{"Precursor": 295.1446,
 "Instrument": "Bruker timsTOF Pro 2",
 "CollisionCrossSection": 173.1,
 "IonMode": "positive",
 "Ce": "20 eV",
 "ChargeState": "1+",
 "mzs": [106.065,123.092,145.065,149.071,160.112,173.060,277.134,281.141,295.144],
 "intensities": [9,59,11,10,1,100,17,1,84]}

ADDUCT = [M+H]+
NEUTRAL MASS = 294.1368
PRECURSOR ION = C18H19N2O2+
FORMULA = C18H18N2O2
GROUPS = amide, benzene ring, pyridine, furan
SMILES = Cc1ccnc(CNC(=O)Cc2coc3cc(C)ccc23)c1
